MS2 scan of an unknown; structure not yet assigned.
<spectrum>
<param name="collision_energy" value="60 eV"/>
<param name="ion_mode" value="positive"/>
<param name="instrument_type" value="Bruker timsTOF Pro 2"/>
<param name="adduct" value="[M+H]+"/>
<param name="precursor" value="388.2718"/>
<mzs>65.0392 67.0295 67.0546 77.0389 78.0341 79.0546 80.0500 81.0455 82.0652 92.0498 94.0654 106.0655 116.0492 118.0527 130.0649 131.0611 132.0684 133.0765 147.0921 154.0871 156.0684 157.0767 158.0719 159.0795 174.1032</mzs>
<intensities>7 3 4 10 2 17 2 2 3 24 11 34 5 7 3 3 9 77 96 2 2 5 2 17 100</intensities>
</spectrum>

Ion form [M+H]+; neutral M computed as 388.2718 - 1.0073 = 387.2645.
Candidates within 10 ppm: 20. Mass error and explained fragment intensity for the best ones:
C18H34FN5O3 -0.1 ppm, 31%
C21H33N5O2 +2.8 ppm, 100%
C16H31F2N9 -6.5 ppm, 73%
C26H33N3 -7.6 ppm, 100%
C19H32F3N5 +9.1 ppm, 70%
Fragments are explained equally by C21H33N5O2 and C26H33N3; identified formula C21H33N5O2 (+2.8 ppm, RDBE 8).
The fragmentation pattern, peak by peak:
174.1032 C10H12N3+, loss of C11H22N2O2
147.0921 C9H11N2+, loss of C12H23N3O2
106.0655 C7H8N+, loss of C14H26N4O2
92.0498 C6H6N+, loss of C15H28N4O2
79.0546 C6H7+, loss of C15H27N5O2
Identified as CCOC1CC(CNC(C)c2cnc3cc(C)nn3c2C)(N2CCOCC2)C1 (molecular formula C21H33N5O2).
